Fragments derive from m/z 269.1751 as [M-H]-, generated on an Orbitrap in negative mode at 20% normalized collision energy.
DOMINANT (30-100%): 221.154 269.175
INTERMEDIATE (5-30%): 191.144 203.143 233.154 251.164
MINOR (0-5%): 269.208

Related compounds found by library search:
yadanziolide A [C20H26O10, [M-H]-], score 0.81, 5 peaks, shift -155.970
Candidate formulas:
C16H27FS (+2.3 ppm), C15H26O4 (-2.7 ppm), C8H23FN6O3 (+3.0 ppm)
So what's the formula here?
C15H26O4
Give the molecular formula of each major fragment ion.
251.164 C15H23O3-; 233.154 C15H21O2-; 221.154 C14H21O2-; 203.143 C14H19O-; 191.144 C13H19O-
Into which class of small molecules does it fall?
Organic oxygen compounds > Organooxygen compounds > Alcohols and polyols
NPClassifier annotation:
Terpenoids; Sesquiterpenoids
Which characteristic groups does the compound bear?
alcohol
Any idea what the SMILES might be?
CC1(C)CCCC2(C)C1C(O)C=C(CO)C2(O)CO
State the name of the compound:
12-Hydroxy-6-epi-albrassitriol
